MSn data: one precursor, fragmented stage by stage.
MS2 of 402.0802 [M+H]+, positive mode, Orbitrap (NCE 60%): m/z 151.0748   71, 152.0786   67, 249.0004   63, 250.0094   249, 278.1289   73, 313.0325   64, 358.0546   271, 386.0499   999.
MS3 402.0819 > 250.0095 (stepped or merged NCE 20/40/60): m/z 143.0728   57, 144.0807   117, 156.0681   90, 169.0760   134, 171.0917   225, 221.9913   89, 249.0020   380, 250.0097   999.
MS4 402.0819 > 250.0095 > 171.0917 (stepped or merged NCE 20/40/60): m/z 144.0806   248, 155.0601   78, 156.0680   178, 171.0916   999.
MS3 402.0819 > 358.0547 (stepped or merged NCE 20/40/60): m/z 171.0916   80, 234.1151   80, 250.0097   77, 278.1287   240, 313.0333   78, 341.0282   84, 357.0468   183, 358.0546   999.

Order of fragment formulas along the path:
C19H21BrN3O2+ -(C8H10NO2)-> C11H11BrN2+ -(Br)-> C11H11N2+
C19H21BrN3O2+ -(C2H4O)-> C17H17BrN3O+
Formula: C19H20BrN3O2
Smiles: COc1ccc(Nc2cc(C)nc3c(C)cc(Br)c(N)c23)cc1OC
